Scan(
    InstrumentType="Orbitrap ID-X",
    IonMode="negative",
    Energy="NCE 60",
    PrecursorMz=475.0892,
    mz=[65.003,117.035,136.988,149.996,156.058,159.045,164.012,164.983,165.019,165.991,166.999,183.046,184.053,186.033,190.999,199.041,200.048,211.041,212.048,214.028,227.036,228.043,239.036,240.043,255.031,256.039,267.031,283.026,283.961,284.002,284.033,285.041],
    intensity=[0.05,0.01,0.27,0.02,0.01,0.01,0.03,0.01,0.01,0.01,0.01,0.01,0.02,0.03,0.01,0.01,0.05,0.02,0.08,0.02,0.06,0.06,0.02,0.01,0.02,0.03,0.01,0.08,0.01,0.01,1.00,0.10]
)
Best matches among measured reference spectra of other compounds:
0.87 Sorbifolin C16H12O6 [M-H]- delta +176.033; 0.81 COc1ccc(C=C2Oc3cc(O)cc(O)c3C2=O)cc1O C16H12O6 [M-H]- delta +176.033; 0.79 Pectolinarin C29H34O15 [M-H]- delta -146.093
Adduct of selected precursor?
[M-H]-
State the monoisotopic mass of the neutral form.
476.0955
Formulas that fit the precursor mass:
C19H21FO13 (-0.3 ppm), C26H19Cl2FN4 (-1.3 ppm), C22H20O12 (+2.1 ppm); 226 CHNOPSFCl formulas within 5 ppm
Predicted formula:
C22H20O12
Fragment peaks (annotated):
285.041 C15H9O6-; 284.033 C15H8O6-; 283.026 C15H7O6-; 256.039 C14H8O5-; 136.988 C6HO4-; 65.003 C4HO-
Unsaturation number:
13
Classify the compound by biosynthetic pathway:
Shikimates and Phenylpropanoids; Flavonoids; Flavones
Proposed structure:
COC(=O)C1OC(Oc2cc3oc(-c4ccc(O)cc4)cc(=O)c3c(O)c2O)C(O)C(O)C1O
Exam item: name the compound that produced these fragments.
Scutellarin methylester
Producer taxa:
Scoparia dulcis
